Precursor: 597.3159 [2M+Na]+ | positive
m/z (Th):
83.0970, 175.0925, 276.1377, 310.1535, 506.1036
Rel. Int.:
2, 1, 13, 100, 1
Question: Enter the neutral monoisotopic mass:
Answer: 287.1634
Question: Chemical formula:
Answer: C16H21N3O2
Question: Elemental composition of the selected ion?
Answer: C32H42N6NaO4+
Question: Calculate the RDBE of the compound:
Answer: 8
Question: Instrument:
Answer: Bruker timsTOF Pro 2
Question: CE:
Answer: 60 eV
Question: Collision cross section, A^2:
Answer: 259.1
